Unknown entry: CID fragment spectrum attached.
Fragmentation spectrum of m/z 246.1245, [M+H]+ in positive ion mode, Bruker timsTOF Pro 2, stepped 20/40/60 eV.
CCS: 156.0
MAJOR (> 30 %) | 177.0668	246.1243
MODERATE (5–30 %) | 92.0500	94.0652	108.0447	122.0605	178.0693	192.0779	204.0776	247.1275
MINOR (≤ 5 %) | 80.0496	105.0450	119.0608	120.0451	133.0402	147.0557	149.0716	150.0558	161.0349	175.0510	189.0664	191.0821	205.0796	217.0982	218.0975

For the [M+H]+ case the neutral comes to 246.1245 - 1.0073 = 245.1172 Da.
There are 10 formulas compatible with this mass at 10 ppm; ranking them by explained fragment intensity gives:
C13H15N3O2 +3.3 ppm, 91%
C8H18F3N3S -0.5 ppm, 59%
C5H17ClFN7O +2.1 ppm, 33%
C8H16ClN7 +6.7 ppm, 20%
C10H16FN3O3 -1.4 ppm, 17%
m/z 149.0716: C8H9N2O+ (C13H15N3O2); unassigned (C8H18F3N3S).
Taking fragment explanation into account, C13H15N3O2 ranks highest (+3.3 ppm; RDBE 8).
The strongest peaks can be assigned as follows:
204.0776 C10H10N3O2+, loss of C3H6
192.0779 C9H10N3O2+, loss of C4H6
177.0668 C9H9N2O2+, loss of C4H7N
105.0450 C6H5N2+, loss of C7H11NO2
80.0496 C5H6N+, loss of C8H10N2O2
Confirmed: Cc1cc(C(=O)N2CCCC2)c2c(C)noc2n1 (C13H15N3O2).
